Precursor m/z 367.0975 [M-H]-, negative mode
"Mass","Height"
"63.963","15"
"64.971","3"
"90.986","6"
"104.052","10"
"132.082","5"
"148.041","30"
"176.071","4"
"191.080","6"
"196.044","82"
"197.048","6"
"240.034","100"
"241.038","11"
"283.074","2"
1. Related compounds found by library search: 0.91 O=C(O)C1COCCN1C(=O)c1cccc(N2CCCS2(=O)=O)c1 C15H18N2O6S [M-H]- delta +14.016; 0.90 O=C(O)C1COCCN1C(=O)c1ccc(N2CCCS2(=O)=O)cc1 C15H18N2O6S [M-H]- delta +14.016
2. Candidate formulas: C16H20N2O6S (+1.5 ppm), C21H17FO5 (-3.3 ppm), C12H21F4O6P (+9.7 ppm); 139 CHNOPSFCl formulas within 10 ppm
3. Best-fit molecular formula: C16H20N2O6S
4. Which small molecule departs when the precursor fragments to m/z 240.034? C6H9NO2
5. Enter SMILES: O=C(O)CC1CN(C(=O)c2ccc(N3CCCS3(=O)=O)cc2)CCO1
6. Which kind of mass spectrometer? Bruker timsTOF Pro 2
7. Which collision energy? 40 eV
8. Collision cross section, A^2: 177.5
